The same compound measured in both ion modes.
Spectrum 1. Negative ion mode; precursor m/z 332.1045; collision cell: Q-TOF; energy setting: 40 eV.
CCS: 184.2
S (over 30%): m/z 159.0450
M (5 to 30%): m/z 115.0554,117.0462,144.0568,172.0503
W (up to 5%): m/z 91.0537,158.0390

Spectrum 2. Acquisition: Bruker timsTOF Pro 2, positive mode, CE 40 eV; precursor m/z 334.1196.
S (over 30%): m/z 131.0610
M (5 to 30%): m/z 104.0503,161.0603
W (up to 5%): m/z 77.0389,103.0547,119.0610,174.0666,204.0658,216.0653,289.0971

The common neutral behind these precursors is 333.1118 from 332.1045 as [M-H]-; 333.1123 from 334.1196 as [M+H]+.
Q: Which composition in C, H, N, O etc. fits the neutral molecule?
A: C19H15N3O3
Q: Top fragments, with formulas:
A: from the [M+H]+ precursor, 161.0603 C10H9O2+, 131.0610 C8H7N2+
Q: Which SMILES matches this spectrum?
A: N(Cc1nc2ccccc2[nH]1)C(=O)c1cc(=O)c2cc(C)ccc2o1
